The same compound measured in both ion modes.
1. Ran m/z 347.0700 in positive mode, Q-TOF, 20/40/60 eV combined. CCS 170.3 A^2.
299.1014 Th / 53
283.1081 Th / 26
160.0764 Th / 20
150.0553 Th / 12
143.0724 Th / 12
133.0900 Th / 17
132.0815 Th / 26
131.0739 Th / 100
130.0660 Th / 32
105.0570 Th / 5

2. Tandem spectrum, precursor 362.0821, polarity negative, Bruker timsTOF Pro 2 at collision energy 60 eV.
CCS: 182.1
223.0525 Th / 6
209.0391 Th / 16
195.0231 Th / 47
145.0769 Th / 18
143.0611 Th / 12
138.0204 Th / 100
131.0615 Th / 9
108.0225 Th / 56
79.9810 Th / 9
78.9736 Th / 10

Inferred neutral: 363.0893 from 347.0700 as [M+H-NH3]+, 363.0894 from 362.0821 as [M-H]-
Top-ranked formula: C16H17N3O5S. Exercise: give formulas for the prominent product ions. from the [M-H]- precursor, 209.0391 C9H9N2O2S-; 195.0231 C8H7N2O2S-; 145.0769 C9H9N2-; 143.0611 C9H7N2-; 138.0204 C6H4NO3-. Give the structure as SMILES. c1cccc([N+](=O)[O-])c1OCCN1CCc2cc(S(N)(=O)=O)ccc21.
